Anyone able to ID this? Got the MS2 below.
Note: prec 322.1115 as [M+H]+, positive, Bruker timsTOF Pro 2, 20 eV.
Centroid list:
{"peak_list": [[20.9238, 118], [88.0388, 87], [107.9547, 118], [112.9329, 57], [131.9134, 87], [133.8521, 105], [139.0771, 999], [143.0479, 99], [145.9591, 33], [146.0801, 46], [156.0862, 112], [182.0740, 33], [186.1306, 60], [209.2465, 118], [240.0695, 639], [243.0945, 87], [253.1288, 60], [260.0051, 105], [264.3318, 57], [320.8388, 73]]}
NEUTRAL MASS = 321.1035
PRECURSOR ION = C16H20NO4S+
FRAGMENTS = 240.0695 C11H14NO3S+
FORMULA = C16H19NO4S
RDBE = 8
GROUPS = amide; methoxy; furan; thiophene
SMILES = c12sc(C(=O)NC(COC)c3ccc(C)o3)cc1COCC2
